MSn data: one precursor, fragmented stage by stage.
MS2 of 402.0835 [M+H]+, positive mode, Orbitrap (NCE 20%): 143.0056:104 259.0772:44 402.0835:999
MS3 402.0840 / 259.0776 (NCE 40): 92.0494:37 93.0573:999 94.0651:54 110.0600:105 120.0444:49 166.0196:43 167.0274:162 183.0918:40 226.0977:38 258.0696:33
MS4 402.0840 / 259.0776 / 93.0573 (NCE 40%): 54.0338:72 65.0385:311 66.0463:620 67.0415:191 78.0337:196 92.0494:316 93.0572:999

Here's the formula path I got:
C20H18ClFN3OS+, minus C7H5ClF gives C13H13N3OS+, minus C7H6N2OS gives C6H7N+
formula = C20H17ClFN3OS
smiles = O=c1nc(SCc2c(F)cccc2Cl)c2c(n1Cc1ccccn1)CCC2
